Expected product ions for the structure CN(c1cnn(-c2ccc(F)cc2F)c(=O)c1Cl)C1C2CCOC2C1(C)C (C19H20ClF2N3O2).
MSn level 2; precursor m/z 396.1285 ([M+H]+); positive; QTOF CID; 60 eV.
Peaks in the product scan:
big peaks, >30%: 69.0704 [C5H9+] / 77.0390 [C6H5+] / 79.0546 [C6H7+] / 83.0495 [C5H7O+] / 87.9953 / 91.0547 [C7H7+] / 95.0863 [C7H11+] / 97.0652 [C6H9O+] / 105.0701 [C8H9+] / 107.0855 [C8H11+] / 113.0197 [C6H3F2+] / 125.0963 [C8H13O+] / 128.0304 / 272.0400 [C11H9ClF2N3O+]
mid-size peaks, 5-30%: 140.0287 / 168.0220
Ion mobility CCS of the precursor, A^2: 187.9
